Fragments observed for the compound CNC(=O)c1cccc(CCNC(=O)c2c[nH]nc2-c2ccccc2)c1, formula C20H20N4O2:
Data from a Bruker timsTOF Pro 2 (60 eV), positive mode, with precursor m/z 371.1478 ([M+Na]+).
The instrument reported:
strong (>30%): 103.0544 [C8H7+]
medium (5-30%): 77.0388 [C6H5+] 109.0282 121.0282 131.0498 [C9H7O+] 151.0390 [C9H6NNa+] 179.0332
CCS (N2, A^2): 182.2
